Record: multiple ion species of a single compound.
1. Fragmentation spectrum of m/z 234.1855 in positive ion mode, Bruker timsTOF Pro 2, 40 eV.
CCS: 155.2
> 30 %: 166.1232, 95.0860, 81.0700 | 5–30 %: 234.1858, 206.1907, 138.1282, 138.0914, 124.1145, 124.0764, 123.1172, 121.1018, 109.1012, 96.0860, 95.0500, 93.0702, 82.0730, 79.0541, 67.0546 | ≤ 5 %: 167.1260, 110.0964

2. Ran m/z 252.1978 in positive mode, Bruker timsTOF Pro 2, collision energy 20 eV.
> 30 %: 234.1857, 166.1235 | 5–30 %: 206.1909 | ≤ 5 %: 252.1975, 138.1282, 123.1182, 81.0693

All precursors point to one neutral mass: 251.1888 from 234.1855 as [M+H-H2O]+; 251.1905 from 252.1978 as [M+H]+.
Question: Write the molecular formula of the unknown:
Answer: C15H25NO2
Question: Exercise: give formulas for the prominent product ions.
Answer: from the [M+H]+ precursor, 234.1857 C15H24NO+, 206.1909 C14H24N+, 166.1235 C10H16NO+, 138.1282 C9H16N+, 123.1182 C9H15+
Question: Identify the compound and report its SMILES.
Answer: CC(O)(C(=O)N1CCC2(CCCC2)CC1)C1CC1
